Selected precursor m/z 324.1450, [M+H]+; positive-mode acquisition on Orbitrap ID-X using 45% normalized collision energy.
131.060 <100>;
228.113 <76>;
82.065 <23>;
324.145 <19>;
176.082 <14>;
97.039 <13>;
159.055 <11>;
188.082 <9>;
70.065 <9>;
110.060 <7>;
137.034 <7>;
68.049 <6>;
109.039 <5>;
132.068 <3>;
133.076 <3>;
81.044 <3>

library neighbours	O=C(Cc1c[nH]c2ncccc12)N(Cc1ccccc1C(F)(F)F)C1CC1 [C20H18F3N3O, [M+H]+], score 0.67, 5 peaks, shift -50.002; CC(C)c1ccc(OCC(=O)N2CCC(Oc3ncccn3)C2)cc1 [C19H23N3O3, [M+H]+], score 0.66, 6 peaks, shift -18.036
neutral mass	323.1382
candidate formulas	C17H17N5O2 (-1.6 ppm), C9H19ClFN9O (-2.4 ppm), C12H17F4N5O (+2.5 ppm), C10H22F4N3O2P (-2.6 ppm), C14H23F2NO3S (+3.3 ppm); 17 CHNOPSFCl formulas within 5 ppm
formula	C17H17N5O2
smiles	O=C(Cn1cnc2ccccc21)N1CCC(Oc2cnccn2)C1
